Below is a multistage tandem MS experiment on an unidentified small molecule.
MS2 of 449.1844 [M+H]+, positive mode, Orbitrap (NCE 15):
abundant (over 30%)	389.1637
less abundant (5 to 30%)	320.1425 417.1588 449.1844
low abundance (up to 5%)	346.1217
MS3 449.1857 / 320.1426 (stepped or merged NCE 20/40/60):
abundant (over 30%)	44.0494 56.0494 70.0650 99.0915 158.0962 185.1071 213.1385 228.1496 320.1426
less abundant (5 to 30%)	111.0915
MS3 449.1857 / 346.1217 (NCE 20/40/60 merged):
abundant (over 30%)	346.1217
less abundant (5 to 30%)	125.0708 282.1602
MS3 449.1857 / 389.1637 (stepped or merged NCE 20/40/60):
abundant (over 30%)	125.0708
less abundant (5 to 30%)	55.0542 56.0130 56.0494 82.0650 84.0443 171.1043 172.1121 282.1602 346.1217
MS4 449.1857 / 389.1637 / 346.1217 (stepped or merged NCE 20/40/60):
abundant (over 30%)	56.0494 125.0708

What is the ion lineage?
C21H29N4O5S+, minus C5H7NO3 gives C16H22N3O2S+
C21H29N4O5S+, minus C4H9NO2 gives C17H20N3O3S+
C21H29N4O5S+, minus C2H4O2 gives C19H25N4O3S+, minus C2H5N gives C17H20N3O3S+
Q: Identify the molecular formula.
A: C21H28N4O5S
Q: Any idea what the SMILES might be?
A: COC(=O)C(C)NC(=O)N1CCCN(C2=NS(=O)(=O)C(c3ccc(C)cc3)=C2C)CC1
Q: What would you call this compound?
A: METHYL N-({4-[4-METHYL-5-(4-METHYLPHENYL)-1,1-DIOXIDO-3-ISOTHIAZOLYL]-1,4-DIAZEPAN-1-YL}CARBONYL)ALANINATE
